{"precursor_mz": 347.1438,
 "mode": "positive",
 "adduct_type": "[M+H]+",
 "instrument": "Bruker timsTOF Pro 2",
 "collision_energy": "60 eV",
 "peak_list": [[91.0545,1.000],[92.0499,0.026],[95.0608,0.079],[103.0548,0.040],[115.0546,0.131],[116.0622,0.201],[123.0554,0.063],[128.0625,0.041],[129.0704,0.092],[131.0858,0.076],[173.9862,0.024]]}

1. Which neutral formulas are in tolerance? C15H20F6O2 (-0.7 ppm), C18H22N2O3S (+4.1 ppm), C20H20F2O3 (-4.4 ppm), C13H26ClF2N2O2P (-6.7 ppm); 76 CHNOPSFCl formulas within 10 ppm
2. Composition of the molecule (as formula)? C18H22N2O3S
3. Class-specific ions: 91.0545 = benzyl/tropylium
4. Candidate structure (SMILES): COc1cc(NC2CC(c3ccccc3)C2)ccc1NS(C)(=O)=O
5. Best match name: N-{2-methoxy-4-[(3-phenylcyclobutyl)amino]phenyl}methanesulfonamide
